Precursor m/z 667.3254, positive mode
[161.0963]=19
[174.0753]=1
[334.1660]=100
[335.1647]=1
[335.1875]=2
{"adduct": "[2M+H]+", "formula": "C18H23NO5", "precursor_ion": "C36H47N2O10+", "fragments": "334.1660 C18H24NO5+; 161.0963 C11H13O+", "groups": "amide, alcohol, benzene ring", "smiles": "O=C(NC1CCOc2c(CC)cccc21)C1=CC(O)C(O)C(O)C1", "name": "(3R,4S,5R)-N-(8-ethyl-3,4-dihydro-2H-1-benzopyran-4-yl)-3,4,5-trihydroxycyclohex-1-ene-1-carboxamide", "instrument": "Bruker timsTOF Pro 2", "collision_energy": "20 eV", "ccs": "263.8"}
